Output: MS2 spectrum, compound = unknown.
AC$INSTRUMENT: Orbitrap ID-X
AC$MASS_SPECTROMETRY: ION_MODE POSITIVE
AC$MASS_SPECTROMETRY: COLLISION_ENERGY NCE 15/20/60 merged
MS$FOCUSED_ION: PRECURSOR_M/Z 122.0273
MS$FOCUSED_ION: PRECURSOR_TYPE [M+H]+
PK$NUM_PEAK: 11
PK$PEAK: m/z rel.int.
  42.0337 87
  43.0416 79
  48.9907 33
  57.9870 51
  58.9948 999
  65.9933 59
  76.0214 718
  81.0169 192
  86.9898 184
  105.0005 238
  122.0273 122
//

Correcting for [M+H]+, the parent compound comes out at 122.0273 - 1.0073 = 121.0200 Da.
There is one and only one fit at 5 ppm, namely C3H7NO2S (error +2.3 ppm, RDBE 1).
Reading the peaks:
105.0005 C3H5O2S+, loss of ammonia (H3N)
86.9898 C3H3OS+, loss of H5NO
76.0214 C2H6NS+, loss of formic acid (or H2O + CO) (CH2O2)
58.9948 C2H3S+, loss of CH5NO2
42.0337 C2H4N+, loss of CH4O2S
Annotated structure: L-cysteine (C3H7NO2S), NC(CS)C(=O)O
Natural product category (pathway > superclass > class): Amino acids and Peptides / Small peptides / Aminoacids
